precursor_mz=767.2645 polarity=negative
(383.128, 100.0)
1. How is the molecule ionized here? [2M-H]-
2. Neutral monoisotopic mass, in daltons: 384.1355
3. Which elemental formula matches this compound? C17H24N2O6S
4. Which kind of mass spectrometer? Bruker timsTOF Pro 2
5. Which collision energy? 20 eV
6. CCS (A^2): 262.9
